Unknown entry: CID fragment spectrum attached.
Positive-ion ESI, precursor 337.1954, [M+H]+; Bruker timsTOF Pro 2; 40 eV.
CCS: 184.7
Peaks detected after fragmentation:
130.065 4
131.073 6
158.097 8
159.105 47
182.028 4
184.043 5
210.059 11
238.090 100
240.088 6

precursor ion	C18H29N2O2S+
formula	C18H28N2O2S
rdbe	6
smiles	CS(=O)(=O)c1ccc(N2CCCC(N3CCCCCC3)C2)cc1
